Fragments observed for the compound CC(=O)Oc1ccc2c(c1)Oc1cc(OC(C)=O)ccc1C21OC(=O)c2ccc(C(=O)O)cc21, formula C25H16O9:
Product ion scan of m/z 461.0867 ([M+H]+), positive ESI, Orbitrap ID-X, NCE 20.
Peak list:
strong (>30%): 377.065 [C21H13O7+] 419.076 [C23H15O8+]
medium (5-30%): 119.085 461.086 [C25H17O9+]
